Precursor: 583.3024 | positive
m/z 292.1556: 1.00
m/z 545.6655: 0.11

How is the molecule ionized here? [2M+H]+
State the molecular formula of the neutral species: C16H21NO4
Instrument: Bruker timsTOF Pro 2
Which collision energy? 20 eV
CCS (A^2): 228.2
